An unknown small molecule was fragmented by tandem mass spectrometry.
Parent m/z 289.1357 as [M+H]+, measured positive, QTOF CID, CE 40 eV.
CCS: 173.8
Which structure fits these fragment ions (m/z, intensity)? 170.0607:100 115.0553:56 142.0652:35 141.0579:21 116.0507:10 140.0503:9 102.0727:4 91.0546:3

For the [M+H]+ case the neutral comes to 289.1357 - 1.0073 = 288.1284 Da.
Of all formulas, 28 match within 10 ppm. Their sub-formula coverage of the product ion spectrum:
C9H17FN8S +1.2 ppm, 100%
C16H17FN2O2 +3.5 ppm, 100%
C9H14F2N8O +8.9 ppm, 100%
Fragment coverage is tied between C16H17FN2O2 and C9H17FN8S; the assignment is C16H17FN2O2 (+3.5 ppm, RDBE 9).
Reading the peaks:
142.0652 C10H8N+, loss of C6H10FNO2
116.0507 C5H7FNO+, loss of C11H11NO
115.0553 C6H8FO+, loss of C10H10N2O
102.0727 C5H9FN+, loss of C11H9NO2
Structure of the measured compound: 1-{4-[(2S,4S)-4-fluoro-2-(hydroxymethyl)pyrrolidine-1-carbonyl]phenyl}cyclopropane-1-carbonitrile, C16H17FN2O2, N#CC1(c2ccc(C(=O)N3CC(F)CC3CO)cc2)CC1.
